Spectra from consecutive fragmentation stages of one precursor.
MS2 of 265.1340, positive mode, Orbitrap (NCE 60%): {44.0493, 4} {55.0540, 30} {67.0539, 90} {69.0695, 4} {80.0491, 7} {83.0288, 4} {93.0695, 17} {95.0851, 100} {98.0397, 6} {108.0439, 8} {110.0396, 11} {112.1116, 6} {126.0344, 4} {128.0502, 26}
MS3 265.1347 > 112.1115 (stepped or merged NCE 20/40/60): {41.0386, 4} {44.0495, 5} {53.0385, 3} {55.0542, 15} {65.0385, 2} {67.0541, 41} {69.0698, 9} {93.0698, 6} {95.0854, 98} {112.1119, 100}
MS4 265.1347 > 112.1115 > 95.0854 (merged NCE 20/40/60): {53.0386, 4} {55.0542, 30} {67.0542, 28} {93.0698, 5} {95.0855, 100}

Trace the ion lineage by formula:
C14H18FN2O2+ -(C7H4FNO2)-> C7H14N+ -(H3N)-> C7H11+
ADDUCT: [M+H]+
FORMULA: C14H17FN2O2
SMILES: OC1(CNc2nc3c(F)cccc3o2)CCCCC1
